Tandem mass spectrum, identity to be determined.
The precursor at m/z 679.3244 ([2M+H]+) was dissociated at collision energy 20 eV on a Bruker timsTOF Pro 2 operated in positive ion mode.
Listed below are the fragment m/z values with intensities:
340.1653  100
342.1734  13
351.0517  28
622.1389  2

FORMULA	C19H21N3O3
NAME	N-[4-(4-methoxyphenyl)butan-2-yl]-2-oxo-2,3-dihydro-1H-1,3-benzodiazole-5-carboxamide
SMILES	O=C(NC(C)CCc1ccc(OC)cc1)c1ccc2[nH]c(=O)[nH]c2c1
